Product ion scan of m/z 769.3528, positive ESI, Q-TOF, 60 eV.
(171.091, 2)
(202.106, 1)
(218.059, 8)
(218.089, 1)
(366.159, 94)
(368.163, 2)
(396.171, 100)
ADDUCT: [2M+Na]+
NEUTRAL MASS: 373.1802
FORMULA: C20H24FN3O3
FRAGMENTS: 366.159 C19H22FN3NaO2+; 218.059 C10H10FNNaO2+
SMILES: COc1ccc(F)cc1CC(=O)N1CCc2c(ncn2C)C12CCOCC2
